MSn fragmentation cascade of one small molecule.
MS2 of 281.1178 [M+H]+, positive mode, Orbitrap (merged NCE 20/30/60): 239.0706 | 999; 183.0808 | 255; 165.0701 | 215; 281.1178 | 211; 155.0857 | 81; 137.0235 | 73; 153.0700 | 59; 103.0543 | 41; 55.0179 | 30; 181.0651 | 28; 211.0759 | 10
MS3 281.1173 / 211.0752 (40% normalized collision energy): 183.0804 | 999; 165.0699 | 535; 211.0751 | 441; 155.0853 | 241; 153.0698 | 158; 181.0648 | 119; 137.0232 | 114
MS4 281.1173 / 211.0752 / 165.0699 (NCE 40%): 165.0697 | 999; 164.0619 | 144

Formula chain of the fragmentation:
C18H17O3+, minus C4H6O gives C14H11O2+, minus CH2O2 gives C13H9+
Q: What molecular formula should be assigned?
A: C18H16O3
Q: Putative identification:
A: ipriflavone
Q: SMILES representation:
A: CC(C)Oc1ccc2c(=O)c(-c3ccccc3)coc2c1
